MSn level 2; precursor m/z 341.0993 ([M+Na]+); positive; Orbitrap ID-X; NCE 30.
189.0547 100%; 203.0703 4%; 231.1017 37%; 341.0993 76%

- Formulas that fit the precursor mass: C17H18O6 (-0.8 ppm), C12H18F4O5 (+3.3 ppm), C18H19FO2S (+3.5 ppm), C12H21F3O4S (-3.7 ppm); 32 CHNOPSFCl formulas within 5 ppm
- Give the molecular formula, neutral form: C17H18O6
- Determine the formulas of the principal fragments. 231.1017 C14H15O3+; 203.0703 C12H11O3+; 189.0547 C11H9O3+
- Based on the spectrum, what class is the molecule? Phenylpropanoids and polyketides / Coumarins and derivatives
- Biosynthetic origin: Shikimates and Phenylpropanoids / Coumarins
- Compound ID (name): Hainanmurpanin
- Structure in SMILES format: COc1ccc2ccc(=O)oc2c1C(OC(C)=O)C(=O)C(C)C
